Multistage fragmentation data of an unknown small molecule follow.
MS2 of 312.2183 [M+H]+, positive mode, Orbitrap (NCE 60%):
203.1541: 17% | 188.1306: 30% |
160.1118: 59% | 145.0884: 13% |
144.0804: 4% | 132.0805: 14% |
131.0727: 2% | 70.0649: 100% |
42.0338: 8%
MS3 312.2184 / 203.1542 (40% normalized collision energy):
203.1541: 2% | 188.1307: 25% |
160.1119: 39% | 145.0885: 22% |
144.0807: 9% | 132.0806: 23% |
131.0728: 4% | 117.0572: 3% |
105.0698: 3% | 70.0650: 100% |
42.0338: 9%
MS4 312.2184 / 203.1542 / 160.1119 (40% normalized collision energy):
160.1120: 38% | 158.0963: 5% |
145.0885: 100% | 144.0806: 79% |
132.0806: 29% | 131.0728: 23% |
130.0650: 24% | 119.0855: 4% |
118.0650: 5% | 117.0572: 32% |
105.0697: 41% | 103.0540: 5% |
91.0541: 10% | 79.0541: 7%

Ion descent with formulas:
C18H26N5+, minus C5H7N3 gives C13H19N2+, minus C2H5N gives C11H14N+
Based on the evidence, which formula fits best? C18H25N5
Structure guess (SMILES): Cc1cccc(N2CCN(Cc3nnc4n3CCC4)CC2)c1C
